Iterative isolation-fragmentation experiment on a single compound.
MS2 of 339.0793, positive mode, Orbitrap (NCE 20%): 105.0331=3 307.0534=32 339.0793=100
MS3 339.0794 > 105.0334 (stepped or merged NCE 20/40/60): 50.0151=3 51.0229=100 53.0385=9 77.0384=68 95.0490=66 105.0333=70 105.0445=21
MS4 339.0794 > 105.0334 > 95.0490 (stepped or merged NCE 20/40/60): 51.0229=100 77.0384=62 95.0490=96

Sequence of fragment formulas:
C18H15N2O3S+ -(C11H10N2O2S)-> C7H5O+
Q: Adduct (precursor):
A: [M+H]+
Q: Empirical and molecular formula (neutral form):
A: C18H14N2O3S
Q: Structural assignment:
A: c1(NC(=O)OC)nc(-c2ccccc2)c(C(=O)c2ccccc2)s1
